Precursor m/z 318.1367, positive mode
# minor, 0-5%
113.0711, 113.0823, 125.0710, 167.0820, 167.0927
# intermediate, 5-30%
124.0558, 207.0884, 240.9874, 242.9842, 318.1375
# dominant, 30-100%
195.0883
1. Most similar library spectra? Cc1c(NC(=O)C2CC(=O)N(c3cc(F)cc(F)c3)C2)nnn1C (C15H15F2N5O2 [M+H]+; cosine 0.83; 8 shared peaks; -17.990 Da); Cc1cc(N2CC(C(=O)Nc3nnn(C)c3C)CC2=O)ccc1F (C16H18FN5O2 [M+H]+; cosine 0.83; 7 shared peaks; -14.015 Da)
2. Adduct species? [M+H]+
3. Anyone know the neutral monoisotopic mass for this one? 317.1288
4. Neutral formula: C15H16FN5O2
5. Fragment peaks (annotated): 207.0884 C9H11N4O2+; 195.0883 C8H11N4O2+; 167.0927 C7H11N4O+; 124.0558 C7H7FN+; 113.0823 C4H9N4+
6. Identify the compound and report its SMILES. Cc1c(NC(=O)C2CC(=O)N(c3ccccc3F)C2)nnn1C
7. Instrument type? Bruker timsTOF Pro 2
8. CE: 20 eV
9. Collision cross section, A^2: 170.6
